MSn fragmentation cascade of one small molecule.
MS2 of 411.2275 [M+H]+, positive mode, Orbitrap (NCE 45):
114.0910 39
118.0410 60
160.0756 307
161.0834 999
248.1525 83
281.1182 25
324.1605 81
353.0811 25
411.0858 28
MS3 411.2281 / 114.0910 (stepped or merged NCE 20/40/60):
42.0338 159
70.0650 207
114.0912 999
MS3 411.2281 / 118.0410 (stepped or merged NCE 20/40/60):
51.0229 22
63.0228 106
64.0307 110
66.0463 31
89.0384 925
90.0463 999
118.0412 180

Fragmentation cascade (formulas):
C24H31N2O4+, minus C18H19NO3 gives C6H12NO+
C24H31N2O4+, minus C16H25N2O3 gives C8H6O+
FORMULA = C24H30N2O4
SMILES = CC1(C)Cc2cccc(OCc3ccc(C(=O)NCCN4CCOCC4)cc3)c2O1
